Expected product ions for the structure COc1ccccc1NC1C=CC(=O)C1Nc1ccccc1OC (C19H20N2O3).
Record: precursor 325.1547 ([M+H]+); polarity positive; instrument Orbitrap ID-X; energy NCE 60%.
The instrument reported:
+++, 30-100%: 174.0911, 170.0597, 159.0675, 147.0675, 134.0597, 131.0726, 130.0648, 121.0518, 120.0440, 107.0487, 95.0488, 79.0538
